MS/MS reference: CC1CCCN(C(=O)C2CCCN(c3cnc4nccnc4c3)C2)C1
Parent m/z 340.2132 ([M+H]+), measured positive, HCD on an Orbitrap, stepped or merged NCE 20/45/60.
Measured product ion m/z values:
strong (>30%): 340.2129
medium (5-30%): 55.0540 83.0852 100.1118 110.0961 126.0911 194.1285 213.1134 241.1084 256.1442
weak (<5%): 84.0805 98.0961 132.0554 146.0711 154.1223 159.0663 185.0819 187.0977 215.1291
